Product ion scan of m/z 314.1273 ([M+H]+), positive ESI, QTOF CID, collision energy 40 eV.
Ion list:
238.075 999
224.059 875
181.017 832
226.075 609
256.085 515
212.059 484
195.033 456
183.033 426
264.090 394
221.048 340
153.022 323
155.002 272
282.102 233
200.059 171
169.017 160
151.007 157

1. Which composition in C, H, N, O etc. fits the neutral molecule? C14H20ClN3O3
2. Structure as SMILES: COC1CC(CO)N(c2ncc(C(=O)N(C)C)cc2Cl)C1
3. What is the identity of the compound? 5-chloro-6-[(2S,4R)-2-(hydroxymethyl)-4-methoxypyrrolidin-1-yl]-N,N-dimethylpyridine-3-carboxamide
